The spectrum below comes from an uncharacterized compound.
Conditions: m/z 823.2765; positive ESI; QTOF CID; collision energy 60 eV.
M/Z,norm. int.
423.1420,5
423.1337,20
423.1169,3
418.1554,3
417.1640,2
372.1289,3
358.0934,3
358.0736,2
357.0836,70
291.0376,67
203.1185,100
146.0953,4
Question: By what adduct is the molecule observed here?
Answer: [2M+Na]+
Question: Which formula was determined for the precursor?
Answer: C48H40N4NaO8+
Question: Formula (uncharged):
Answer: C24H20N2O4
Question: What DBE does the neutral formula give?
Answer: 16
Question: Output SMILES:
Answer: N1(c2cccc(N3C(=O)C4C5C=CC(C5)C4C3=O)c2)C(=O)C2C3C=CC(C3)C2C1=O
